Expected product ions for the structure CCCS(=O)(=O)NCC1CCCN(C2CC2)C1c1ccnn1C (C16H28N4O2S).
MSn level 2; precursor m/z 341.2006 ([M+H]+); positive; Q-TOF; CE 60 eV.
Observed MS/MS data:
95.0607 999 C5H7N2+
136.1121 294 C9H14N+
109.0762 229 C6H9N2+
94.0658 212 C6H8N+
80.0497 200 C5H6N+
149.1077 191 C9H13N2+
133.0769 187 C8H9N2+
108.0818 175 C7H10N+
122.0970 157 C8H12N+
83.0603 145 C4H7N2+
120.0814 145 C8H10N+
121.0757 143 C7H9N2+
119.0601 136 C7H7N2+
147.0922 129 C9H11N2+
77.0389 119 C6H5+
82.0656 116 C5H8N+
135.0920 111 C8H11N2+
106.0652 103 C7H8N+
145.0762 93 C9H9N2+
123.0925 89 C7H11N2+
